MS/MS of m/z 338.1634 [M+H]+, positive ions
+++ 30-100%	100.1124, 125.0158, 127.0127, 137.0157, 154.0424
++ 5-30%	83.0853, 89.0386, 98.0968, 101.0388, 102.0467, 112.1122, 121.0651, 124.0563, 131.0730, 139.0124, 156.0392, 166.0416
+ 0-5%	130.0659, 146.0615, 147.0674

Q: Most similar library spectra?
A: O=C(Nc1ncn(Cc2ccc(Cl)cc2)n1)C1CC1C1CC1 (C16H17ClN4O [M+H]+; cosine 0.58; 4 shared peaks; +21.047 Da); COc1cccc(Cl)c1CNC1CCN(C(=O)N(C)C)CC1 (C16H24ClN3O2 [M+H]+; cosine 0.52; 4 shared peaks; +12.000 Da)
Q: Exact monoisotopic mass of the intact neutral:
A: 337.1557
Q: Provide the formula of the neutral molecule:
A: C17H24ClN3O2
Q: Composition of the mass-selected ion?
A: C17H25ClN3O2+
Q: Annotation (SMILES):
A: CC1CCCN(C(=O)CNC(C)(C(N)=O)c2cccc(Cl)c2)C1
Q: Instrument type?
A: Bruker timsTOF Pro 2
Q: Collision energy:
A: 60 eV
Q: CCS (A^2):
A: 180.1
